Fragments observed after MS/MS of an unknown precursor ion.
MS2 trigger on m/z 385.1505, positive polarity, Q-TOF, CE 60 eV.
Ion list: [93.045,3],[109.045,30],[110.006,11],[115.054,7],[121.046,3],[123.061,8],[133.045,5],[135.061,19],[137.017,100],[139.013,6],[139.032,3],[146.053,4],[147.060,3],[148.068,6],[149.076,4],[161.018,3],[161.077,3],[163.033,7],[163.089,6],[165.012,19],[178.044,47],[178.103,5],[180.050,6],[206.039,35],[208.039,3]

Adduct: [M+H]+
Formula: C20H21FN4OS
Smiles: Cc1nc(N)c2c(C)c(C(=O)N3CCC(C)(c4cccc(F)c4)C3)sc2n1
